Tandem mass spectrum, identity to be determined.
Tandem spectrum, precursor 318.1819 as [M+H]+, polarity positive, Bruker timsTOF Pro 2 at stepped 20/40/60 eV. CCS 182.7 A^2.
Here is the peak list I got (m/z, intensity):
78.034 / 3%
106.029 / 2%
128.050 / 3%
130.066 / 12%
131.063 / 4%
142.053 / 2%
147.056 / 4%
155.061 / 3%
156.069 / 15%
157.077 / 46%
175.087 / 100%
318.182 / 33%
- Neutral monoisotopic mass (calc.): 317.1739
- Identify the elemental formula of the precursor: C17H24N3O3+
- Major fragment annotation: 175.087 C10H11N2O+, 157.077 C10H9N2+, 156.069 C10H8N2+, 147.056 C8H7N2O+, 130.066 C9H8N+, 128.050 C9H6N+, 78.034 C5H4N+
- Peak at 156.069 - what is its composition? C10H8N2+
- What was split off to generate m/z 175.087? C7H13NO2
- Give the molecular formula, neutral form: C17H23N3O3
- Note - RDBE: 8
- Which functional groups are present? carboxylic acid; amide; aniline nitrogen; pyridine; pyrrolidine
- Give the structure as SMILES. O=C(NC1CCC(C(=O)O)CC1)c1cccnc1N1CCCC1
- Title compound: 4-[2-(pyrrolidin-1-yl)pyridine-3-amido]cyclohexane-1-carboxylic acid
